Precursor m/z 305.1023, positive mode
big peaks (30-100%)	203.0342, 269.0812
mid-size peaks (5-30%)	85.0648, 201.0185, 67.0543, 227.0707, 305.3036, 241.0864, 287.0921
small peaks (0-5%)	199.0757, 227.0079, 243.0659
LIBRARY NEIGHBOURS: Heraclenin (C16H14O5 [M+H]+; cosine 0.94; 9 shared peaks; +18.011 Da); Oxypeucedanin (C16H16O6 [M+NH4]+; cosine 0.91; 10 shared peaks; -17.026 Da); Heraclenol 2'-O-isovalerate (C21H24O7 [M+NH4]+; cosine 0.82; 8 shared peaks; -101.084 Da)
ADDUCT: [M+H]+
FORMULA: C16H16O6
NEUTRAL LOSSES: H4O2 (two waters) to 269.0812
CLASS: Coumarins and derivatives / Furanocoumarins
NP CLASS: Shikimates and Phenylpropanoids > Coumarins > Furocoumarins
GROUPS: alcohol, benzene ring, furan
SMILES: CC(C)(O)C(O)COc1c2occc2cc2ccc(=O)oc12
NAME: Heraclenol
MAIN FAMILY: Rutaceae
INSTRUMENT: Orbitrap ID-X
COLLISION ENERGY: 20% (normalized)
